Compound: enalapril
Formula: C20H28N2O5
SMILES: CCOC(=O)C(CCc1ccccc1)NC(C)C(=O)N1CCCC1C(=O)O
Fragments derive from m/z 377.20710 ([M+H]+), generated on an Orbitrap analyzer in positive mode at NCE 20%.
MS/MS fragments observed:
234.14944[100] <C14H20NO2+>
303.17129[18] <C17H23N2O3+>
377.20783[13] <C20H29N2O5+>
130.08646[3] <C6H12NO2+>
160.11227[2] <C11H14N+>
